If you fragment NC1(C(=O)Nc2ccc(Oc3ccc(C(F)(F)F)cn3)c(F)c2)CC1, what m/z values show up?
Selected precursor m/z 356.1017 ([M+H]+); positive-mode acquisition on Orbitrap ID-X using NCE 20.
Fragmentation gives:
+ (below 5%)	339.0753 [C16H11F4N2O2+]
++ (5-30%)	356.1016 [C16H14F4N3O2+]; 84.0440 [C4H6NO+]
+++ (above 30% of base peak)	273.0648 [C12H9F4N2O+]; 56.0492 [C3H6N+]
